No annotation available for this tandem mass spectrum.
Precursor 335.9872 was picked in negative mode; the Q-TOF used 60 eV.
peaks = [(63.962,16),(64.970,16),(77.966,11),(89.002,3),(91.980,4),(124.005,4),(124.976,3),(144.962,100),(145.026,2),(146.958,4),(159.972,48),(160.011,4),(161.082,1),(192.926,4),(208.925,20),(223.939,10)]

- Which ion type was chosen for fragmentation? [M-H]-
- State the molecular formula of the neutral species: C12H13Cl2NO4S
- Enter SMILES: O=C(O)C1CCN(S(=O)(=O)c2cc(Cl)cc(Cl)c2)CC1
